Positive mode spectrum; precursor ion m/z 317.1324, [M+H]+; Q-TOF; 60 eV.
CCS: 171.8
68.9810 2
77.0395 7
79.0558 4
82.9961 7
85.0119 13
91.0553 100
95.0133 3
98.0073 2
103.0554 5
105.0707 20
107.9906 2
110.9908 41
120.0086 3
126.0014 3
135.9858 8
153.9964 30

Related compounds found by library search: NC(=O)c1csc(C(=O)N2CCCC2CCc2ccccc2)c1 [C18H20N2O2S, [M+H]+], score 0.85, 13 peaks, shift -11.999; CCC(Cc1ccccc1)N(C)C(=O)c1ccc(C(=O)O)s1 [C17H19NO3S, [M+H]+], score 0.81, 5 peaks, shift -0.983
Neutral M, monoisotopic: 316.1245
Which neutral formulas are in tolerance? C17H20N2O2S (+1.8 ppm), C14H18F2N2O4 (+5.3 ppm), C15H19F3N2S (+9.6 ppm); 52 CHNOPSFCl formulas within 10 ppm
Molecular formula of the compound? C17H20N2O2S
What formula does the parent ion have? C17H21N2O2S+
Fragment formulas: 153.9964 C6H4NO2S+, 135.9858 C6H2NOS+, 110.9908 C5H3OS+, 91.0553 C7H7+, 85.0119 C4H5S+, 82.9961 C4H3S+, 79.0558 C6H7+, 77.0395 C6H5+
Structure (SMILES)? CC(C)(CNC(=O)c1cc(C(N)=O)cs1)Cc1ccccc1
